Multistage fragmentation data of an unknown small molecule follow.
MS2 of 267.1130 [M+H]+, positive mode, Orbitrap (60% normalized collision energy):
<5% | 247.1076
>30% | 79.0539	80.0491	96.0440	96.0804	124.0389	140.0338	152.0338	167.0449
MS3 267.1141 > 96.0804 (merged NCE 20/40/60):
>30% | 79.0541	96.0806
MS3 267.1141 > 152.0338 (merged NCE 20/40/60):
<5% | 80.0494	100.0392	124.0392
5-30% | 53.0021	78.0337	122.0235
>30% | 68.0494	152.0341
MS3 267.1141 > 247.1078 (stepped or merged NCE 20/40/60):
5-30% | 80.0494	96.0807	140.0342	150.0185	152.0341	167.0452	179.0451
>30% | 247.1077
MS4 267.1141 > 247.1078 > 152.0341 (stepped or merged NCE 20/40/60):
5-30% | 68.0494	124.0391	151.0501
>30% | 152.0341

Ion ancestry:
C13H16FN2O3+ -(C7H6FNO3)-> C6H10N+
C13H16FN2O3+ -(C6H10FN)-> C7H6NO3+
C13H16FN2O3+ -(FH)-> C13H15N2O3+ -(C6H9N)-> C7H6NO3+
- So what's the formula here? C13H15FN2O3
- What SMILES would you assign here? O=C(O)c1cncc(C(=O)NC2CCCCC2F)c1
